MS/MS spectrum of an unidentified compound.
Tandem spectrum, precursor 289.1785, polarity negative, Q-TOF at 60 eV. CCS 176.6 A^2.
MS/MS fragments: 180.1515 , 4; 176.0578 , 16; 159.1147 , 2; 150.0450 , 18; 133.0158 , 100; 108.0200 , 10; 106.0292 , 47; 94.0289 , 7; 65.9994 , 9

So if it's [M-H]-, the molecule itself is 289.1785 + 1.0073 = 290.1858 Da.
Only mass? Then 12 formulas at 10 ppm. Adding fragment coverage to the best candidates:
C14H22N6O +0.9 ppm, 91%
C9H22F4N6 +5.4 ppm, 61%
C13H26N2O5 +5.5 ppm, 57%
Consensus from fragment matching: C14H22N6O (+0.9 ppm error, RDBE 7).
Assigned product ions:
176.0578 C7H6N5O-, loss of C7H15N
133.0158 C5HN4O-, loss of C9H20N2
Suggested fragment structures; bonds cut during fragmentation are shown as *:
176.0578 *C(C)Nc1nc(=O)c2cn[nH]c2[nH]1
133.0158 *c1nc(=O)c2cn[nH]c2[nH]1
The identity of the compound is CC1CCN(CC(C)Nc2nc(=O)c3cn[nH]c3[nH]2)CC1, formula C14H22N6O.
